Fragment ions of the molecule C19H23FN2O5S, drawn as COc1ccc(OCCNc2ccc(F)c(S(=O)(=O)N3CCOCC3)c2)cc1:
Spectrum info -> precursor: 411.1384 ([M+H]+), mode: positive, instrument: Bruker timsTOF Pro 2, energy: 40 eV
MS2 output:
<peaks>
(86.061 27)
(88.076 3)
(109.045 16)
(116.050 3)
(123.044 3)
(135.048 10)
(136.056 100)
(138.071 5)
(202.035 5)
(209.083 3)
(217.090 2)
(218.029 7)
(225.079 8)
(228.083 3)
(229.090 4)
(230.098 4)
(240.102 2)
(245.085 6)
(260.108 6)
(287.087 23)
</peaks>
Ion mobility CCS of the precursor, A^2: 199.5
